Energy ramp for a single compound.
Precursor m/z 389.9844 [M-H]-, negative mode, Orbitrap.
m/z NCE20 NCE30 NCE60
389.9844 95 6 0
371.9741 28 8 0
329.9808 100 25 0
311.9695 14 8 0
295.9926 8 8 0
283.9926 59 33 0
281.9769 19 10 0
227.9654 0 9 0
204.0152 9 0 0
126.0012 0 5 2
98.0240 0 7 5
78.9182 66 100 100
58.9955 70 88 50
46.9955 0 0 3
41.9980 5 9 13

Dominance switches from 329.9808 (C12H13BrNO3S-) to 78.9182 (Br-) across the collision energy range.
Fragments: 371.9741 C14H15BrNO2S2-; 329.9808 C12H13BrNO3S-; 311.9695 C12H11BrNO2S-; 283.9926 C11H11BrNO3-; 281.9769 C11H9BrNO3-; 78.9182 Br-; 58.9955 C2H3S-; 41.9980 CNO-
Formula: C14H18BrNO3S2
Smiles: C1(O)(CNC(=O)c2cc(OC)ccc2Br)CSCCSC1
